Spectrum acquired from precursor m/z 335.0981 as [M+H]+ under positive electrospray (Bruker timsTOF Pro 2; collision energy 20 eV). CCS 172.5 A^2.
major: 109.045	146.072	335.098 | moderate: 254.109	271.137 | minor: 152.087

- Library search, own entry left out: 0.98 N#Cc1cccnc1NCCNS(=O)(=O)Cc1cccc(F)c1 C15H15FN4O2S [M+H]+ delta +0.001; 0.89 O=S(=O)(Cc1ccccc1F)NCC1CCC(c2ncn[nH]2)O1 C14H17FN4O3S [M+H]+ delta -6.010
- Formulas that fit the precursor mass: C10H19FO11 (-0.9 ppm), C15H15FN4O2S (+2.5 ppm), C9H17F3N4O4S (-4.3 ppm), C9H15ClF4N6O (-7.1 ppm), C8H20FN4O5PS (+9.6 ppm); 93 CHNOPSFCl formulas within 10 ppm
- What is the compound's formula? C15H15FN4O2S
- Formula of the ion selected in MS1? C15H16FN4O2S+
- Any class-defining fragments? 109.045 = fluorobenzyl
- Sum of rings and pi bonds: 10
- Compound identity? N-{2-[(3-cyanopyridin-2-yl)amino]ethyl}-1-(2-fluorophenyl)methanesulfonamide
- SMILES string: N#Cc1cccnc1NCCNS(=O)(=O)Cc1ccccc1F
